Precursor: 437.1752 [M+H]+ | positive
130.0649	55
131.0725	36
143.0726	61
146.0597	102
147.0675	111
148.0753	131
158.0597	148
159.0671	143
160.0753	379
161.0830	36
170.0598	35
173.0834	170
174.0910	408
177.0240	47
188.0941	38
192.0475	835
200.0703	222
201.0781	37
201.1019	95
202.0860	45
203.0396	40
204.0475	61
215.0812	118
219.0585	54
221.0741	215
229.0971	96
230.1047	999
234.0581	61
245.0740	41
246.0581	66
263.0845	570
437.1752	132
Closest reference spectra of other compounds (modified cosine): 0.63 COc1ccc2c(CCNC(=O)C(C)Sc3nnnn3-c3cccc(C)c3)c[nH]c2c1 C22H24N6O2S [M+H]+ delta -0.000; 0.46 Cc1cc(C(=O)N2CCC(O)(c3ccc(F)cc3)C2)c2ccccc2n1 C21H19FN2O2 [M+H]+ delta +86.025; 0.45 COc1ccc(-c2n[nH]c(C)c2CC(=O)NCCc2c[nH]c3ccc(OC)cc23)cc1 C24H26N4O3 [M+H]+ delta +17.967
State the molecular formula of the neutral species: C22H24N6O2S
Ion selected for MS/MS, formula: C22H25N6O2S+
Interpreted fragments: 263.0845 C13H15N2O2S+; 174.0910 C11H12NO+; 160.0753 C10H10NO+
Any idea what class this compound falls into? Organoheterocyclic compounds > Azoles > Tetrazoles
Structure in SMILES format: CCc1ccccc1-n1nnnc1SCC(=O)NCCc1c[nH]c2cc(OC)ccc12
MS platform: Orbitrap ID-X
Which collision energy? merged NCE 15/20/60
